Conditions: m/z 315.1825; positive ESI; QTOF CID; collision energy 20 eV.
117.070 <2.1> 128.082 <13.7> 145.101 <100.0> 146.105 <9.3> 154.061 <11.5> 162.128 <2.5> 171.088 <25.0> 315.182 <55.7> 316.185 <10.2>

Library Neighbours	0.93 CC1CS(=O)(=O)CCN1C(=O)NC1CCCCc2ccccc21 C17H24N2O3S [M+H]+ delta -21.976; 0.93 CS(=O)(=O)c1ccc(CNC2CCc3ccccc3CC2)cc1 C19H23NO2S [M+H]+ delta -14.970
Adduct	[M+H]+
Neutral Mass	314.1743
Formula	C17H22N4O2
Fragments	171.088 C6H11N4O2+, 154.061 C6H8N3O2+, 145.101 C11H13+, 128.082 C5H10N3O+
Smiles	COc1nn(C)cc1NC(=O)NC1CCCc2ccccc2C1
